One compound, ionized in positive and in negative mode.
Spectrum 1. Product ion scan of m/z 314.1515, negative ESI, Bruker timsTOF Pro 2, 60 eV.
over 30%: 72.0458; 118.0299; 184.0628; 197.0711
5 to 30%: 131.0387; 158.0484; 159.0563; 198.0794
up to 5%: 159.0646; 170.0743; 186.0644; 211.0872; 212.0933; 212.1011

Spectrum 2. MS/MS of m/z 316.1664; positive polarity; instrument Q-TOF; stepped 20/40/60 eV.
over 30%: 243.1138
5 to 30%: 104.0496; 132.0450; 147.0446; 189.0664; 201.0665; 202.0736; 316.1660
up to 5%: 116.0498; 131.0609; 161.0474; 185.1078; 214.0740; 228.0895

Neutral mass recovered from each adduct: 315.1588 from 314.1515 as [M-H]-; 315.1591 from 316.1664 as [M+H]+.
formula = C17H21N3O3
fragments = from the [M-H]- precursor, 197.0711 C12H9N2O-, 184.0628 C11H8N2O-, 159.0563 C9H7N2O-, 158.0484 C9H6N2O-, 72.0458 C3H6NO-
smiles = CCCC(NC(=O)CC)c1nc(-c2ccc3c(c2)OCO3)c[nH]1
name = N-{1-[4-(1,3-dioxaindan-5-yl)-1H-imidazol-2-yl]butyl}propanamide
